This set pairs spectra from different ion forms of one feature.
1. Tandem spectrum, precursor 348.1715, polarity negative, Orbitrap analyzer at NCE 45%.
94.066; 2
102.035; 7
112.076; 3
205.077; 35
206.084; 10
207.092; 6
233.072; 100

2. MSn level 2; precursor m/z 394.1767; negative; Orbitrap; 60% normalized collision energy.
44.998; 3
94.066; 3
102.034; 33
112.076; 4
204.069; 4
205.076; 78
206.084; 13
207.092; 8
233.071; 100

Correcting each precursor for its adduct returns 349.1788 from 348.1715 as [M-H]-; 349.1785 from 394.1767 as [M+HCOO]-.
Formula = C21H23N3O2
Fragments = from the [M-H]- precursor, 233.072 C15H9N2O-; 207.092 C14H11N2-; 206.084 C14H10N2-; 205.077 C14H9N2-; 112.076 C6H10NO-
Smiles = CC1CCC(O)CN1C(=O)Nc1c(-c2ccccc2)[nH]c2ccccc12
